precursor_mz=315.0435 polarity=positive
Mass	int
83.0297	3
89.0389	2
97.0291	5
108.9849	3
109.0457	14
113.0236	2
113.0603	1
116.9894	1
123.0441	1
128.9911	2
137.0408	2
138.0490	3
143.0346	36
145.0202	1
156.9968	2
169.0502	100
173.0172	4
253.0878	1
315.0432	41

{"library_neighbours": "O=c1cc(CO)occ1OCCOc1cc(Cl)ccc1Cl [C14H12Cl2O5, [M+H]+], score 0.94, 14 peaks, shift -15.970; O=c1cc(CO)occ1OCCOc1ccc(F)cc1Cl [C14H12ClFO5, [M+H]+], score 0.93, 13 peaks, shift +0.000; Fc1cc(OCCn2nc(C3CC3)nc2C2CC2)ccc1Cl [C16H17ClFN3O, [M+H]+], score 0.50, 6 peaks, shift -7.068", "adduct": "[M+H]+", "formula": "C14H12ClFO5", "name": "5-[2-(4-chloro-3-fluorophenoxy)ethoxy]-2-(hydroxymethyl)-4H-pyran-4-one", "smiles": "O=c1cc(CO)occ1OCCOc1ccc(Cl)c(F)c1", "instrument": "Bruker timsTOF Pro 2", "collision_energy": "stepped 20/40/60 eV", "ccs": "169.1"}
